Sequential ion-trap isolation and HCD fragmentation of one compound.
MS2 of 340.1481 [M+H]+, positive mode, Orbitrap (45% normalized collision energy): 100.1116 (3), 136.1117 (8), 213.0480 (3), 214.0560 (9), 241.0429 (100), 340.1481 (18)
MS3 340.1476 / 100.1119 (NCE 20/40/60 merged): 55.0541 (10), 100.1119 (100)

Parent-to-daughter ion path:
C19H22N3OS+, minus C13H8N2OS gives C6H14N+
formula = C19H21N3OS
smiles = CC1CCN(C(=O)Cc2csc3nc(-c4ccccc4)cn23)CC1
